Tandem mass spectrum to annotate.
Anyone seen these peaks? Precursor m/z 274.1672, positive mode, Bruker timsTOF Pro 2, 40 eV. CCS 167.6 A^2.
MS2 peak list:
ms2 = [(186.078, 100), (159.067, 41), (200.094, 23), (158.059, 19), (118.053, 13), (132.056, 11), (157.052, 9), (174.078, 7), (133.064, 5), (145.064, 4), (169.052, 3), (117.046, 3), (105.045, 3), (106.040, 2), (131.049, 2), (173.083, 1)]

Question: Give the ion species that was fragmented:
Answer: [M+H]+
Question: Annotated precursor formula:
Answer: C14H20N5O+
Question: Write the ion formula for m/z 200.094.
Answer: C10H10N5+
Question: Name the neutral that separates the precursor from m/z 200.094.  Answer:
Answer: C4H10O
Question: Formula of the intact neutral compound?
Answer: C14H19N5O
Question: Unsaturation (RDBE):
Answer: 8
Question: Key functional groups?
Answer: alcohol, aniline nitrogen, pyrimidine
Question: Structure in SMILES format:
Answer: CC(C)(C)C(O)CNc1nccc(-c2cnccn2)n1
